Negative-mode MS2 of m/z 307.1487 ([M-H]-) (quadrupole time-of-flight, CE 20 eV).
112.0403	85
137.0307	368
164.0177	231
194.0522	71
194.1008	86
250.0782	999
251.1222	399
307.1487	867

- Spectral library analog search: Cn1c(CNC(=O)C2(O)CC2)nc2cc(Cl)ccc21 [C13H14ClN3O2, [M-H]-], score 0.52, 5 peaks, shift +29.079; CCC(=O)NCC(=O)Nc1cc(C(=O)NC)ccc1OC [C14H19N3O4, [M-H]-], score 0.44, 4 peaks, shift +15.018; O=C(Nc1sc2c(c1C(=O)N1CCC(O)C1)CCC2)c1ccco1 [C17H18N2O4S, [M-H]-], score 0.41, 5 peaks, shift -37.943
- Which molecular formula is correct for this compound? C16H24N2O2S
- Fragment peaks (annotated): 251.1222 C13H19N2OS-; 250.0782 C12H14N2O2S-; 137.0307 C7H7NS-
- What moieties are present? amide; thioether; benzene ring
- Structure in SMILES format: CCC(=O)NCC(=O)Nc1ccc(SC(C)CC)cc1C
